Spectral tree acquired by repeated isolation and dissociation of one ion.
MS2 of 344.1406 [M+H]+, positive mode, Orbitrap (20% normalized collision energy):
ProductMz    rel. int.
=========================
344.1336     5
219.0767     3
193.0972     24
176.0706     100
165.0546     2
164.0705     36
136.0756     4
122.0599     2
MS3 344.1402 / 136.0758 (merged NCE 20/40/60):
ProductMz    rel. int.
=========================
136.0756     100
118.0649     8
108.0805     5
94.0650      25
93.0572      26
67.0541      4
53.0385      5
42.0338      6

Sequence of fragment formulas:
C18H19FN3O3+, minus C10H9FN2O2 gives C8H10NO+
formula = C18H18FN3O3
smiles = Cc1noc(C)c1-c1ccc(CNC(=O)NCc2ccc(F)cc2)o1
